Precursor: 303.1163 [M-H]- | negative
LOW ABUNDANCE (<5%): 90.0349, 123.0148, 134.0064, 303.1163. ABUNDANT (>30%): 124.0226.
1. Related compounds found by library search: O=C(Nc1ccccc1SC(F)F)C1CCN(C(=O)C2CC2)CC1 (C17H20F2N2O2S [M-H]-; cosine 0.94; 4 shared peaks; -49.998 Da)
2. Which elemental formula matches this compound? C16H20N2O2S
3. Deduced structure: O=C(CC1Sc2ccccc2NC1=O)NC1CCCCC1
4. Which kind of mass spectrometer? Orbitrap ID-X, MSn scans merged into one pseudo-MS2
5. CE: stepped or merged NCE 15/20/30/40/60
